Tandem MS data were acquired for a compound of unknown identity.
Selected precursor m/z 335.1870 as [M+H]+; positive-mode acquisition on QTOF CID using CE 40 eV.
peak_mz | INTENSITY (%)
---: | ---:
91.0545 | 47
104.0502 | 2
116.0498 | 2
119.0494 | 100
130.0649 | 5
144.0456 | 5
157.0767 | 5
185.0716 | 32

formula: C20H22N4O
smiles: CC(C)N(Cc1ccccn1)C(=O)c1cccc(Cn2ccnc2)c1
